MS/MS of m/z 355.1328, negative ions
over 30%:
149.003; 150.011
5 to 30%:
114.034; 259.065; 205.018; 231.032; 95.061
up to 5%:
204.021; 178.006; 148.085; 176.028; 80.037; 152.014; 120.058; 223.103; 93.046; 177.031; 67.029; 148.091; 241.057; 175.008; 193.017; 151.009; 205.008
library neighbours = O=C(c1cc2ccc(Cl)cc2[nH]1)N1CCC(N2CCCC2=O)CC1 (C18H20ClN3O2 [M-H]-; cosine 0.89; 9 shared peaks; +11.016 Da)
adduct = [M-H]-
candidate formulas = C19H21ClN4O (-0.9 ppm), C10H22F2N8S2 (+6.7 ppm), C17H22F2N2O2S (+8.6 ppm); 79 CHNOPSFCl formulas within 10 ppm
formula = C19H21ClN4O
smiles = CCn1ccnc1C1CCCCN1C(=O)c1cc2cc(Cl)ccc2[nH]1
instrument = Bruker timsTOF Pro 2
collision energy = 60 eV
ccs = 196.7
